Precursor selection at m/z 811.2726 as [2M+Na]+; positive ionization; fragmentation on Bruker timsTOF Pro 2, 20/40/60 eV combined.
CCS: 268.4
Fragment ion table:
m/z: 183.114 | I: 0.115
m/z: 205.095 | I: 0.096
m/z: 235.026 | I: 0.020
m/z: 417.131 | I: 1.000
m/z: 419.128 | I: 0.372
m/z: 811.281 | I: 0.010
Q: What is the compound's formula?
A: C18H23ClN4O4
Q: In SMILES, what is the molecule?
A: COc1cc(-c2noc(CCC(=O)N3CCNC(C)C3)n2)cc(Cl)c1OC
